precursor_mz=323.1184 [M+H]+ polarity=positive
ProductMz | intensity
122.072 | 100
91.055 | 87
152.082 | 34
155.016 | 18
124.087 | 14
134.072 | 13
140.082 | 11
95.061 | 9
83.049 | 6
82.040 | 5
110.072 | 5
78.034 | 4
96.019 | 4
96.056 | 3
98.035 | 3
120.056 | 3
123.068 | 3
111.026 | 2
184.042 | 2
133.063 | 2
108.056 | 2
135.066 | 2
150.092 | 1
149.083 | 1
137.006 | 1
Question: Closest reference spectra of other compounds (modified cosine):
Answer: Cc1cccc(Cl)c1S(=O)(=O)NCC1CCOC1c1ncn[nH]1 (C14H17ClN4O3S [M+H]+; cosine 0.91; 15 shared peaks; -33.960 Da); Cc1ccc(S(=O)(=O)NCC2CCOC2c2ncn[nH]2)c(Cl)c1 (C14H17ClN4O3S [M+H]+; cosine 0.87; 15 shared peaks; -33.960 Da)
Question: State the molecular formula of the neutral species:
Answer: C14H18N4O3S
Question: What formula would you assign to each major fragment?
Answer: 155.016 C7H7O2S+; 152.082 C7H10N3O+; 124.087 C6H10N3+; 122.072 C6H8N3+; 91.055 C7H7+
Question: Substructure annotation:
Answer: sulfonamide; benzene ring
Question: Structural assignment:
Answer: Cc1ccccc1S(=O)(=O)NCC1CCOC1c1ncn[nH]1
Question: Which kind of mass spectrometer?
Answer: Bruker timsTOF Pro 2
Question: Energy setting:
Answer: 40 eV
Question: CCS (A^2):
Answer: 170.0
